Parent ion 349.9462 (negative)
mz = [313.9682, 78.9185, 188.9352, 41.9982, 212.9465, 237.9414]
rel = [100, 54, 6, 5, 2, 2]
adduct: [M+Cl]-
neutral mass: 314.9767
formula: C9H7BrFN5O2
fragments: 313.9682 C9H6BrFN5O2-, 78.9185 Br-, 41.9982 CNO-
neutral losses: ClH (hydrogen chloride) to 313.9682
name: IDO-IN-1
smiles: Nc1nonc1C(=Nc1ccc(F)c(Br)c1)NO
instrument: Orbitrap ID-X, MSn scans merged into one pseudo-MS2
collision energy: stepped or merged NCE 15/20/40/60
